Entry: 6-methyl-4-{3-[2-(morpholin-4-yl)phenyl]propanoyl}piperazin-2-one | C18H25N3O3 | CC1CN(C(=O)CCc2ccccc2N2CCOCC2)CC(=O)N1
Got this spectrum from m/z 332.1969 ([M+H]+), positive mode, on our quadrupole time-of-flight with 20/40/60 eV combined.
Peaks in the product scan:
118.065 | 0.12
132.081 | 0.09
144.081 | 0.15
146.097 | 0.16
174.092 | 0.14
176.107 | 0.35
218.118 | 0.38
332.198 | 1.00
Ion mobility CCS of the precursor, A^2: 179.6
